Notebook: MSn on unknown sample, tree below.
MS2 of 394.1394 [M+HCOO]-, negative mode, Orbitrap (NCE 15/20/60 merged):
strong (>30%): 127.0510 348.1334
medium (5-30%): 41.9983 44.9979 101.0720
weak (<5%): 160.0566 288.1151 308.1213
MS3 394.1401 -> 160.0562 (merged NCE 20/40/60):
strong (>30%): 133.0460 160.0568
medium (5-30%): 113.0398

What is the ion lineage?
C16H20F4N3O4- -(C6H13F3N2O4)-> C10H7FN-
formula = C15H19F4N3O2
smiles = CCNC(=O)CNC(=O)C(NCC(F)(F)F)c1ccc(F)cc1C
